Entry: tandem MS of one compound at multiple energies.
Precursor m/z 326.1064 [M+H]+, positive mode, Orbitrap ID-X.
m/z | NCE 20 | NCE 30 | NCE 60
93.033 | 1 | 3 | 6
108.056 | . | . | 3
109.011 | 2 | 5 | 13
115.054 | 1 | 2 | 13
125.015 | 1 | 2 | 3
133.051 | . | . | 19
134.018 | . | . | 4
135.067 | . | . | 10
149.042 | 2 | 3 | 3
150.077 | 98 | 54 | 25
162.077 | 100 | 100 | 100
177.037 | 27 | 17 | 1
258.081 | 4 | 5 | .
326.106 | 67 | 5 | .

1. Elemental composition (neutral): C16H15N5OS
2. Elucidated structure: Cn1cnc2c(NCC(c3ccsc3)c3ccco3)ncnc21
